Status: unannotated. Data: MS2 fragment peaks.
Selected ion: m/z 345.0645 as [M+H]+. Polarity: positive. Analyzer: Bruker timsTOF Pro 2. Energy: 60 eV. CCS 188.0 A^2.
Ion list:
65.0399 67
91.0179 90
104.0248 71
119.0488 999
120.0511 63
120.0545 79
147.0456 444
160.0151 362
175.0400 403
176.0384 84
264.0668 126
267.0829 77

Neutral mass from [M+H]+: 345.0645 - 1.0073 = 344.0572 Da.
Elemental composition C17H13ClN2O4 (+2.4 ppm, RDBE 12), picked from 120 formulas within 10 ppm.
Breaking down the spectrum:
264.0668 C16H10NO3+, loss of CH4ClNO
175.0400 C10H7O3+, loss of C7H7ClN2O
147.0456 C9H7O2+, loss of C8H7ClN2O2
119.0488 C8H7O+, loss of C9H7ClN2O3
Fragmentation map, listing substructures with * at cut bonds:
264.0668 *c1ccc(*)c(NC(=O)c2coc3ccc(OC)cc23)c1
175.0400 *C(=O)c1coc2ccc(OC)cc12
147.0456 *c1coc2ccc(OC)cc12
119.0488 *c1ccc2occ(*)c2c1
Compound: COc1ccc2occ(C(=O)Nc3cc(C(N)=O)ccc3Cl)c2c1; Formula: C17H13ClN2O4
Positional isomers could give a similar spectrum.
